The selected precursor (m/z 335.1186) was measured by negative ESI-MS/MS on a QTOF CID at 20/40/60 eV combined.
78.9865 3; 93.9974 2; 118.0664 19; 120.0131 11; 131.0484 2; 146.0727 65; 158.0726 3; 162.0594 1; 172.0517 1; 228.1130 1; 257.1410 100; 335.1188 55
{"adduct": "[M-H]-", "candidate_formulas": "C15H20N4O3S (+0.8 ppm), C8H23ClFN6O3P (+5.0 ppm), C15H23ClF2N2S (+6.0 ppm), C13H19F3N4OS (+8.1 ppm); 65 CHNOPSFCl formulas within 10 ppm", "formula": "C15H20N4O3S", "fragments": "257.1410 C14H17N4O-; 146.0727 C8H8N3-; 120.0131 C3H6NO2S-; 78.9865 CH3O2S-", "rdbe": "8", "groups": "amide; sulfonamide; benzene ring; piperidine; pyrazole", "smiles": "c1cc(NC(=O)C2CCCN(S(C)(=O)=O)C2)cc2[nH]nc(C)c12"}
